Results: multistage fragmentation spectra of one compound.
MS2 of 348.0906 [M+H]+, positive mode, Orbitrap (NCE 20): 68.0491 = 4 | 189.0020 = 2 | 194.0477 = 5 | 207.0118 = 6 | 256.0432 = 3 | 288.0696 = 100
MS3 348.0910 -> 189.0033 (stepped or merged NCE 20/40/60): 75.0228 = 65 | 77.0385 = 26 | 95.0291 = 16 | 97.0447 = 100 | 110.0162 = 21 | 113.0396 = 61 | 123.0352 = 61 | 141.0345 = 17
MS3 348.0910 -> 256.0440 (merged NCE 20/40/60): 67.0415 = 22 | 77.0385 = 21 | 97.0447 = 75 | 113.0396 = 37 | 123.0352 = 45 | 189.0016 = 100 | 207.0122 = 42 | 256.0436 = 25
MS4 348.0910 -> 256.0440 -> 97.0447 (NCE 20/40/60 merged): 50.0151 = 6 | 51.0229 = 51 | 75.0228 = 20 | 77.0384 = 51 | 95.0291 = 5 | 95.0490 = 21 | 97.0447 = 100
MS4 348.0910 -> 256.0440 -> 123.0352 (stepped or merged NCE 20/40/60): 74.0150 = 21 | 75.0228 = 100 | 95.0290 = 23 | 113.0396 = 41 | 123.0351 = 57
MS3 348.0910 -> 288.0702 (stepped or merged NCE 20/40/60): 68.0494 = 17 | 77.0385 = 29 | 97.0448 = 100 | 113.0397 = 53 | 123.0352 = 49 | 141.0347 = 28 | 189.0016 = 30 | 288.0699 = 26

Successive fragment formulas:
C14H19FNO6S+ -(C3H8O3)-> C11H11FNO3S+ -(C5H5NO3S)-> C6H6F+
C14H19FNO6S+ -(C3H8O3)-> C11H11FNO3S+ -(C8H2FO)-> C3H9NO2S+
C14H19FNO6S+ -(C2H4O2)-> C12H15FNO4S+
What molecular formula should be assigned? C14H18FNO6S
Can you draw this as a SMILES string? COC(=O)C1CC(OC)CN1S(=O)(=O)c1cc(F)ccc1OC
